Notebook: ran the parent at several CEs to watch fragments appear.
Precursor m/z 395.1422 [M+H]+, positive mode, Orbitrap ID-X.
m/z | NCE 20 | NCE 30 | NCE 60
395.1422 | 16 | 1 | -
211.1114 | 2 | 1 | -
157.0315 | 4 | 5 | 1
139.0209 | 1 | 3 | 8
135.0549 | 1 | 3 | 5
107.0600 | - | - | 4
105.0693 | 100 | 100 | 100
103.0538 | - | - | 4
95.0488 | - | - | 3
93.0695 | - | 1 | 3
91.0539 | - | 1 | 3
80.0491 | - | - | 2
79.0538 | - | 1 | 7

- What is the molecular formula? C22H22N2O3S
- Substance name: 4-methyl-N'-{3-[(4-methylbenzyl)oxy]benzylidene}benzenesulfonohydrazide
- Compound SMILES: Cc1ccc(COc2cccc(C=NNS(=O)(=O)c3ccc(C)cc3)c2)cc1
